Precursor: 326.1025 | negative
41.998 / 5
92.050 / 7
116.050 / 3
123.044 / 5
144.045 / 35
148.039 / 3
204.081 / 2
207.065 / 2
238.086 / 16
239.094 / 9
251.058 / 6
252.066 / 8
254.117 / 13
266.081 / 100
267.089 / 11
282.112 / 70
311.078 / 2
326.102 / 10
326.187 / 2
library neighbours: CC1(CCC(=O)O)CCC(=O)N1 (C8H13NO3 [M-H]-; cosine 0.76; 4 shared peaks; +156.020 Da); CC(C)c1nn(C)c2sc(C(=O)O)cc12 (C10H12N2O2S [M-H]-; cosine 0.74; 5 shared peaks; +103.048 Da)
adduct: [M-H]-
formula: C18H17NO5
fragments: 282.112 C17H16NO3-; 266.081 C16H12NO3-; 144.045 C9H6NO-
smiles: COc1ccc(C=CC(=O)Nc2ccccc2C(=O)O)cc1OC
name: tranilast
instrument: Orbitrap ID-X
collision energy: NCE 30
